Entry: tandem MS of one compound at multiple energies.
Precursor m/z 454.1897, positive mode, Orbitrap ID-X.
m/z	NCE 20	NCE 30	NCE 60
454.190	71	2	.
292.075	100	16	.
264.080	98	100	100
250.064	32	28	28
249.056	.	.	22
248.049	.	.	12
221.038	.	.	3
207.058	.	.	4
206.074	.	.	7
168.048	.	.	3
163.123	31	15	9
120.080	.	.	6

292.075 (C13H14N3O3S+) is most intense at low collision energy but is overtaken by 264.080 (C12H14N3O2S+) at high collision energy.
Question: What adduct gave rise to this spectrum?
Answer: [M+H]+
Question: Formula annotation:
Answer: C23H27N5O3S
Question: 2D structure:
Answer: CCc1cnc2c(c1SCC(=O)N1CCN(c3ccccc3)CC1)c(=O)n(C)c(=O)n2C
